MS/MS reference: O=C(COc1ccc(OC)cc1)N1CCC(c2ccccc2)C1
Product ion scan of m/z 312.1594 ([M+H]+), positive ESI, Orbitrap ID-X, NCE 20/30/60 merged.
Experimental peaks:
{"peakList": [[312.1594, 100, "C19H22NO3+"], [148.1119, 61, "C10H14N+"], [137.0596, 25, "C8H9O2+"], [189.1147, 23, "C12H15NO+"], [43.0415, 14, "C2H5N+"], [85.0520, 13, "C4H7NO+"], [109.0645, 13, "C7H9O+"], [104.0618, 12, "C8H8+"]]}
